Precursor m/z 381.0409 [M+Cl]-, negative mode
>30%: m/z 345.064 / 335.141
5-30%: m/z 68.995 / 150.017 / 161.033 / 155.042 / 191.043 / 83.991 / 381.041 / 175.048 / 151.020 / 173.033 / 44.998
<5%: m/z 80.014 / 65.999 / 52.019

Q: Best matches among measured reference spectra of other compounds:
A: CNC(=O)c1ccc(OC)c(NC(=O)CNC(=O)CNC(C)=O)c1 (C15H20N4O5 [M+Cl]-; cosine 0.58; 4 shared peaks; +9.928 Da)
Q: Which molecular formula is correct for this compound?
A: C13H13F3N4O2S
Q: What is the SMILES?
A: O=C(Cn1nc(C(F)(F)F)c2c1CCOC2)NCc1nccs1
Q: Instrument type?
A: Orbitrap ID-X, MSn scans merged into one pseudo-MS2
Q: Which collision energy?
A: merged NCE 15/20/40/60
